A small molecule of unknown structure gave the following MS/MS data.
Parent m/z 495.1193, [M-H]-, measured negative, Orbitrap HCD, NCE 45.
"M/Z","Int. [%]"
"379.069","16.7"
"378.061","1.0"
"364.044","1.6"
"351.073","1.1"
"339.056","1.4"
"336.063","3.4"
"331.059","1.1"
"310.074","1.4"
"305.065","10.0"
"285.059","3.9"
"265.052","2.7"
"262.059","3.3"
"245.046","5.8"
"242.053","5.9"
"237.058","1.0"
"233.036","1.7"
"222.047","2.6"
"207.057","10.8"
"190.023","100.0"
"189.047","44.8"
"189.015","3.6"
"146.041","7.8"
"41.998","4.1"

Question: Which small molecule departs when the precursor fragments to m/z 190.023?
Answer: C18H12FN3O
Question: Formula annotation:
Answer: C24H16F4N6O2
Question: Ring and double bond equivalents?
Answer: 18
Question: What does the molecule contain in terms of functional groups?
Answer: amide, nitrile, benzene ring, pyridine, pyrazole, trifluoromethyl, aryl fluoride
Question: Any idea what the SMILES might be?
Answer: C(c1ccc(C#N)cc1)n1nc(C(F)(F)F)c(NC(=O)c2cc(C(N)=O)nc3cc(F)ccc23)c1C
